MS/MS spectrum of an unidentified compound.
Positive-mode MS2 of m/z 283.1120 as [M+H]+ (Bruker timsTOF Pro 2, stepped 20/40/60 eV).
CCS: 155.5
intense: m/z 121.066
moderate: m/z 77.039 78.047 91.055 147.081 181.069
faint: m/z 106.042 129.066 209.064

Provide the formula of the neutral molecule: C13H18N2O3S
Translate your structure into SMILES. CNC(=O)NC(=O)C(C)SCc1cccc(OC)c1
